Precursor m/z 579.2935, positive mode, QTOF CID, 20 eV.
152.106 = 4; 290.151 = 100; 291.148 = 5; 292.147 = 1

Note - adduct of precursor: [2M+H]+
Give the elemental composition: C15H19N3O3
Resolved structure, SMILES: O=C(c1ccon1)N1CCC2C(CCC(=O)N2C2CC2)C1
